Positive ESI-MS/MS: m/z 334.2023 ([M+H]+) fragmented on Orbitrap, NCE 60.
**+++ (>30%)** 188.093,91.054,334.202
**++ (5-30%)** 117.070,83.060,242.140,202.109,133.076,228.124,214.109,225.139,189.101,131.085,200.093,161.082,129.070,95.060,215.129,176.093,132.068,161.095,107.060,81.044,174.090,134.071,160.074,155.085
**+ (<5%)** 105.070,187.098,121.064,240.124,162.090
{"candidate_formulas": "C20H23N5 (-1.0 ppm), C17H32FNS2 (-3.0 ppm), C9H25F2N7O4 (+4.2 ppm); 9 CHNOPSFCl formulas within 5 ppm", "formula": "C20H23N5", "precursor_ion": "C20H24N5+", "fragments": "242.140 C13H16N5+; 228.124 C12H14N5+; 202.109 C10H12N5+; 188.093 C9H10N5+; 133.076 C8H9N2+; 117.070 C9H9+; 91.054 C7H7+; 83.060 C4H7N2+", "smiles": "Cc1cnn(-c2cc(N3CCC(Cc4ccccc4)CC3)ncn2)c1", "name": "4-(4-benzylpiperidin-1-yl)-6-(4-methyl-1H-pyrazol-1-yl)pyrimidine"}
